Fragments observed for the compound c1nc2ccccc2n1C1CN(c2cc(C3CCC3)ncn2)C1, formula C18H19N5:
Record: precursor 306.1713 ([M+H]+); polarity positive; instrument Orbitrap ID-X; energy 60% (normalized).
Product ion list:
105.045 ... 7 [C6H5N2+]
131.060 ... 4 [C8H7N2+]
134.071 ... 100 [C7H8N3+]
145.076 ... 3 [C9H9N2+]
157.076 ... 3 [C10H9N2+]
160.087 ... 24 [C9H10N3+]
162.103 ... 7 [C9H12N3+]
278.140 ... 7 [C16H16N5+]
